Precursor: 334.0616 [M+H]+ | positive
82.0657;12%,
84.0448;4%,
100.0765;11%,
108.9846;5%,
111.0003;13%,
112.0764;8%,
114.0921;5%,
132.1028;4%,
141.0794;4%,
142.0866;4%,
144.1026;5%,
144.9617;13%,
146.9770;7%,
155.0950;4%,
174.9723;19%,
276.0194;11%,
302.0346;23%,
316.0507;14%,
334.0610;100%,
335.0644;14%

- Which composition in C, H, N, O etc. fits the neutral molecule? C14H17Cl2NO4
- Give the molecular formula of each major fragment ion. 316.0507 C14H16Cl2NO3+, 302.0346 C13H14Cl2NO3+, 174.9723 C7H5Cl2O+, 144.9617 C6H3Cl2+, 111.0003 C6H4Cl+
- Total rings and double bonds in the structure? 6
- Candidate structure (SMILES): COC1CC(CO)N(C(=O)COc2cc(Cl)ccc2Cl)C1
- Name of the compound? 2-(2,5-dichlorophenoxy)-1-[(2S,4R)-2-(hydroxymethyl)-4-methoxypyrrolidin-1-yl]ethan-1-one
- MS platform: Bruker timsTOF Pro 2
- Energy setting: stepped 20/40/60 eV
- Collision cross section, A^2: 173.7
